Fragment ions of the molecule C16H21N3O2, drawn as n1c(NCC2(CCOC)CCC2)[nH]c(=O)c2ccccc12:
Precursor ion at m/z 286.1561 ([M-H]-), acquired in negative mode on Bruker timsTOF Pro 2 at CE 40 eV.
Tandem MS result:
> 226.0994;100 [C13H12N3O-]
> 107.0616;23
> 135.0936;11
> 254.1308;10 [C15H16N3O-]
> 199.0877;10 [C12H11N2O-]
> 258.1246;7 [C14H16N3O2-]
> 286.1565;6 [C16H20N3O2-]
> 160.0514;5 [C8H6N3O-]
> 117.0464;4 [C7H5N2-]
> 198.0663;3 [C11H8N3O-]
> 224.0833;3 [C13H10N3O-]
> 145.0399;3 [C8H5N2O-]
> 139.0872;3
> 167.1187;2
Collision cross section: 172.1
